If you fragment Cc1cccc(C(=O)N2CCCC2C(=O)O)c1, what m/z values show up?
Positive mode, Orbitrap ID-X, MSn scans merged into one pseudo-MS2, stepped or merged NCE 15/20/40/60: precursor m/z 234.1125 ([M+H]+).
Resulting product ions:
119.049[100] 91.054[100] 65.038[71] 109.065[35] 234.112[19] 70.065[18] 188.107[9] 63.023[4] 51.023[2]
